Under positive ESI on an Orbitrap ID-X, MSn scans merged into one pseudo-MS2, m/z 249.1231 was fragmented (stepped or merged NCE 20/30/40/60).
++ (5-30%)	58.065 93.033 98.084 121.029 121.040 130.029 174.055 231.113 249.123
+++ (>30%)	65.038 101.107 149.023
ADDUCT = [M+H]+
FORMULA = C13H16N2O3
SMILES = O=C(O)c1ccccc1C(=O)N1CCN(C)CC1
